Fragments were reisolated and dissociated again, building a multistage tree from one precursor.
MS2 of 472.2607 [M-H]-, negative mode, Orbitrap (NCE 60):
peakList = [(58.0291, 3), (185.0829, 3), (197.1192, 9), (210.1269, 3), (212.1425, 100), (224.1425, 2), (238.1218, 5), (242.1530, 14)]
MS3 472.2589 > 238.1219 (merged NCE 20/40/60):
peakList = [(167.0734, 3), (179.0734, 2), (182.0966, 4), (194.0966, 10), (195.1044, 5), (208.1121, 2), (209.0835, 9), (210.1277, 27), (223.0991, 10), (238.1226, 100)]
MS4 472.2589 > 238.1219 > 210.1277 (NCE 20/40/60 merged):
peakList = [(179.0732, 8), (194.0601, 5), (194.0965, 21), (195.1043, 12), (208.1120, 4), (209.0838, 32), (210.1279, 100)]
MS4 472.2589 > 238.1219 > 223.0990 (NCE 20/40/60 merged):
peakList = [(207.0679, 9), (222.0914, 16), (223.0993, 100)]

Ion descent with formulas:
C29H34N3O3- -(C13H18N2O2)-> C16H16NO- -(CO)-> C15H16N-
C29H34N3O3- -(C13H18N2O2)-> C16H16NO- -(CH3)-> C15H13NO-
FORMULA	C29H35N3O3
SMILES	CCc1cccc2c3c([nH]c12)C(CC)(CC(=O)NCC1CC(=O)N(Cc2ccccc2)C1)OCC3
